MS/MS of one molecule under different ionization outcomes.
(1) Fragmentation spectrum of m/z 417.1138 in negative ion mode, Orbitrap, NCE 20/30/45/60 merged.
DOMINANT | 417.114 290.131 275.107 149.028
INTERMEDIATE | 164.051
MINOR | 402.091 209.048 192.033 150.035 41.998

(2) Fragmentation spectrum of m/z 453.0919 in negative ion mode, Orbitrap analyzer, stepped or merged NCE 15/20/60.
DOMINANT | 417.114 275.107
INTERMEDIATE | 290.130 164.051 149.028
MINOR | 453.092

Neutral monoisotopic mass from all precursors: 418.1211 from 417.1138 as [M-H]-, 418.1225 from 453.0919 as [M+Cl]-.
Question: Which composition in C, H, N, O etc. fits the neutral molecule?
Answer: C20H20ClFN4O3
Question: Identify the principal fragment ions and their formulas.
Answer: from the [M+Cl]- precursor, 417.114 C20H19ClFN4O3-; 290.130 C15H17FN3O2-
Question: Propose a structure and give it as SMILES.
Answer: COc1ccc(F)c2[nH]c(C(=O)NC3CCN(C(=O)c4cc(Cl)c[nH]4)CC3)cc12
